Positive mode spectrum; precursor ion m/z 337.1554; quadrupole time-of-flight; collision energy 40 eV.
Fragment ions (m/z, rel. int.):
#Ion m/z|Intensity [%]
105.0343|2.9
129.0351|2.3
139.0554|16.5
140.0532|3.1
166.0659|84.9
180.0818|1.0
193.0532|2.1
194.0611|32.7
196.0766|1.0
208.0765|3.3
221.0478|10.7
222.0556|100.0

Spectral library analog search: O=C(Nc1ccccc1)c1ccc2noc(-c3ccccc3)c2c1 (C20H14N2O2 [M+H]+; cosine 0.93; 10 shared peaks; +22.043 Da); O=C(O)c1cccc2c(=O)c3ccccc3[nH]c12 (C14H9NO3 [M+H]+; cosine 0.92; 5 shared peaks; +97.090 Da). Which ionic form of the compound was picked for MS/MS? [M+H]+. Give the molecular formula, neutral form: C20H20N2O3. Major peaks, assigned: 222.0556 C14H8NO2+; 194.0611 C13H8NO+; 166.0659 C12H8N+. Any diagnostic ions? 105.0343 = benzoyl. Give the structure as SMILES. CC1(C)CN(C(=O)c2ccc3noc(-c4ccccc4)c3c2)CCO1.
